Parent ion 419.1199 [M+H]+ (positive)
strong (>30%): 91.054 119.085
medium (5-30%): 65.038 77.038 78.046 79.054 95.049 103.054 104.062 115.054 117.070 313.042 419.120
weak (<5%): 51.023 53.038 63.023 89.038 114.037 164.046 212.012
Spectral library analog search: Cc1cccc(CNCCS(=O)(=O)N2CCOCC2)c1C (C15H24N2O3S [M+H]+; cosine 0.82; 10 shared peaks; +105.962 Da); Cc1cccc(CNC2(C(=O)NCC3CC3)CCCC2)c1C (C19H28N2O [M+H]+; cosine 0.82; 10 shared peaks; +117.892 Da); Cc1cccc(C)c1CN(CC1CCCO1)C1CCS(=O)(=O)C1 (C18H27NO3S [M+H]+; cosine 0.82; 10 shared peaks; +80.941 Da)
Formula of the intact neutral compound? C19H22N4O3S2
What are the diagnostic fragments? 91.054 = benzyl/tropylium; 77.038 = phenyl
Q: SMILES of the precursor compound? Cc1ccc(C)c(Cn2nc3ccc(S(=O)(=O)N4CCSCC4)cn3c2=O)c1
MS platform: Orbitrap ID-X, MSn scans merged into one pseudo-MS2
CE: NCE 20/30/40/60 merged
